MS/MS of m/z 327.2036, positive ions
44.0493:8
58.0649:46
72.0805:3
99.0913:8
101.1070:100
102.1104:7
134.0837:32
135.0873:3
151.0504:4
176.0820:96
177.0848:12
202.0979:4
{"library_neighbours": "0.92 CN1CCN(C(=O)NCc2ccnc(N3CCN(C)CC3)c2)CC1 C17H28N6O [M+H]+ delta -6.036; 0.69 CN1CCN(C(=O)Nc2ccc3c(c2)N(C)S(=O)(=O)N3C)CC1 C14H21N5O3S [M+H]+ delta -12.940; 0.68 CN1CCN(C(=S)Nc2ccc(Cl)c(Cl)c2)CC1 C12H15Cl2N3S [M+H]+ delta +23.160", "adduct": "[M+Na]+", "candidate_formulas": "C13H29ClN6 (+0.5 ppm), C18H28N2O2 (-2.3 ppm), C11H25FN8O (+2.8 ppm), C11H28N8S (-4.6 ppm)", "formula": "C18H28N2O2", "fragments": "134.0837 C8H10N2+; 101.1070 C5H13N2+; 99.0913 C5H11N2+; 72.0805 C4H10N+; 58.0649 C3H8N+; 44.0493 C2H6N+", "instrument": "Orbitrap ID-X", "collision_energy": "NCE 60"}
